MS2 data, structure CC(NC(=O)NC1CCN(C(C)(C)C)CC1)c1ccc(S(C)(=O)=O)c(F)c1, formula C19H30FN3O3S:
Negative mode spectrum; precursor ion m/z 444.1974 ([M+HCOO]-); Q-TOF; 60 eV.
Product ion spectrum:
strong (>30%): 173.008 [C7H6FO2S-]
medium (5-30%): 304.183 [C17H23FN3O-] 153.002 [C7H5O2S-] 122.040 89.040
weak (<5%): 186.002
CCS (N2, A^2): 212.1
